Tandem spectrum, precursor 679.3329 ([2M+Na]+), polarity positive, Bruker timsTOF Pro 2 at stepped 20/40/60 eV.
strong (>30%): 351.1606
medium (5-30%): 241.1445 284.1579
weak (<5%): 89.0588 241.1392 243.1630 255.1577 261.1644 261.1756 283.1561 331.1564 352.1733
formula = C15H22F2N4O2
fragments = 241.1445 C14H17N4+
rdbe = 6
smiles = O=C(COC(F)F)N1CCCC(c2nnc3n2CCCCC3)C1
